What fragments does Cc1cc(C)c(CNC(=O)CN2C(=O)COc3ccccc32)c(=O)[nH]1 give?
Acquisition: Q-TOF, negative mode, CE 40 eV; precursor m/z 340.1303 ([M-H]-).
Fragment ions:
m/z	intensité %	attribution
120.0458	21	C7H6NO-
122.0607	56	C7H8NO-
131.0624	25	C8H7N2-
133.0382	12
134.0628	38	C8H8NO-
147.0573	38	C8H7N2O-
148.0400	88	C8H6NO2-
151.0883	15	C8H11N2O-
177.0665	100	C9H9N2O2-
187.0519	74	C10H7N2O2-
187.0591	12
205.0609	17	C10H9N2O3-
